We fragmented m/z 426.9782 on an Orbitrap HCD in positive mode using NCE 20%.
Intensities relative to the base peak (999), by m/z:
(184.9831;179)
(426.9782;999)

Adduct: [M+H]+
Neutral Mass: 425.9707
Formula: C16H15BrN2O3S2
Fragments: 184.9831 C6H5N2OS2+
Smiles: CCc1cc(-c2csc(S(=O)(=O)Nc3ccc(C)cc3Br)c2)on1
